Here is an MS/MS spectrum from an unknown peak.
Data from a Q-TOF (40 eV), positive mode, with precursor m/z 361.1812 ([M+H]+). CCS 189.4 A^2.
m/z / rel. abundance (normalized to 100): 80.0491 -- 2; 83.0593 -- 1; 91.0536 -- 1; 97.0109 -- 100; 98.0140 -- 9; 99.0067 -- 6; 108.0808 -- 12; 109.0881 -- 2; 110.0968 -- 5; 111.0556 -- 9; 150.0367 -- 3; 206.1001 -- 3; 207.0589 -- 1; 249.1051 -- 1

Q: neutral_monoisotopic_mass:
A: 360.1732
Q: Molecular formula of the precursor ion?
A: C17H25N6OS+
Q: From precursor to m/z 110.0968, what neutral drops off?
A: C10H13N5OS
Q: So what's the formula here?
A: C17H24N6OS
Q: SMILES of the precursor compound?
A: NCCn1cc(C(=O)N(Cc2ccsc2)C2CC23CCNCC3)nn1
